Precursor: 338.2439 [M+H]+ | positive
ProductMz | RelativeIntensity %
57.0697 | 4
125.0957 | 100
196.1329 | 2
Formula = C18H31N3O3
Fragments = 125.0957 C8H13O+; 57.0697 C4H9+
Smiles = CC(C)COC(C)c1noc(CN(C)C(=O)C2C(C)(C)C2(C)C)n1
Instrument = Orbitrap ID-X
Collision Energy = NCE 15
